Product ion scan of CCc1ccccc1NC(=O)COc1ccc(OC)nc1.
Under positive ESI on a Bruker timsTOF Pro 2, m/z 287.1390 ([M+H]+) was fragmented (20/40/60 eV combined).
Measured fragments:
77.038 : 2
79.054 : 2
83.037 : 8
94.029 : 20
106.065 : 9
110.024 : 3
111.032 : 31
118.066 : 5
119.073 : 9
126.055 : 100
134.061 : 3
134.097 : 5
138.055 : 4
166.050 : 7
287.140 : 97
Collision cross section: 171.9
